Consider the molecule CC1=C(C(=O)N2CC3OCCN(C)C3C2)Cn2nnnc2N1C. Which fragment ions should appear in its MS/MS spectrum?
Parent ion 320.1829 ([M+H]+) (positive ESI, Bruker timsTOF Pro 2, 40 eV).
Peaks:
80.050 27 / 81.034 24 / 82.066 29 / 93.045 19 / 97.077 30 / 110.061 35 / 112.076 91 / 122.072 65 / 123.056 47 / 143.118 34
150.067 100 / 178.073 44
